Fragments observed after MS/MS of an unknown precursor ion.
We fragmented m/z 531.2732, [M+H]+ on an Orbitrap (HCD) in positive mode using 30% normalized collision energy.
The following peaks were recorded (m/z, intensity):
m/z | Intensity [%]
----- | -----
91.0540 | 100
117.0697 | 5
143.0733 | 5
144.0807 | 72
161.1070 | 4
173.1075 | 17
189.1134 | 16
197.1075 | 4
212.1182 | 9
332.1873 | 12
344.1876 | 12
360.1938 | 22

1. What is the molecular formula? C30H30N10
2. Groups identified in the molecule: tertiary amine; benzene ring
3. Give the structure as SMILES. c1ccc(Cn2cc(CN(Cc3cn(Cc4ccccc4)nn3)Cc3cn(Cc4ccccc4)nn3)nn2)cc1
